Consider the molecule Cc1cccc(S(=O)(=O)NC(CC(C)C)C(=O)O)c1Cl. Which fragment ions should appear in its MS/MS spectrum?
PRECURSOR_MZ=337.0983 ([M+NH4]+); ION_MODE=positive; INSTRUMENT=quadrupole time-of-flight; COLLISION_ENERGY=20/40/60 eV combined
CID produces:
strong (30-100%): [274.066 [C12H17ClNO2S+], 125.016 [C7H6Cl+]]
medium (5-30%): [188.977 [C7H6ClO2S+], 218.004 [C8H9ClNO2S+], 153.022, 89.039 [C7H5+]]
weak (0-5%): [99.000, 86.096 [C5H12N+], 232.021 [C9H11ClNO2S+]]
Collision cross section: 246.2
